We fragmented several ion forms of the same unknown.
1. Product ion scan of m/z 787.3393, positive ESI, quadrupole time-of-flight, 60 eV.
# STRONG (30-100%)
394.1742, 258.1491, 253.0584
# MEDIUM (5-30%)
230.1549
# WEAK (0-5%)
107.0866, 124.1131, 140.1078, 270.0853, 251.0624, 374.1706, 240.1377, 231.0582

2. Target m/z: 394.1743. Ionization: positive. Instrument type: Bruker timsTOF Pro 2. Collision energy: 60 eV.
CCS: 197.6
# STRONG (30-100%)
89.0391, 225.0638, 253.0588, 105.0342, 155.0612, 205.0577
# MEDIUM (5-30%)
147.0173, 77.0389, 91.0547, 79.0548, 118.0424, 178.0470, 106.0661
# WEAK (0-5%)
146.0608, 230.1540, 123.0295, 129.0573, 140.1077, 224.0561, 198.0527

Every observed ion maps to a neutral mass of 393.1660 from 787.3393 as [2M+H]+, 393.1670 from 394.1743 as [M+H]+.
Formula: C20H22F3N3O2
Fragments: from the [2M+H]+ precursor, 394.1742 C20H23F3N3O2+; 258.1491 C16H20NO2+; 253.0584 C12H8F3N2O+; 124.1131 C8H14N+
Smiles: O=C(c1ccc(Cn2ccc(C(F)(F)F)n2)cc1)N1CCC2(CO)CCCC12
